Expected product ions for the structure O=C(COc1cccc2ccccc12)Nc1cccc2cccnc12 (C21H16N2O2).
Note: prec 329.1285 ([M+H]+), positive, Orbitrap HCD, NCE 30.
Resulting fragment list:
abundant (above 30% of base peak): 144.068,145.076,157.076,168.068,185.071,186.079
less abundant (5-30%): 157.064,329.128
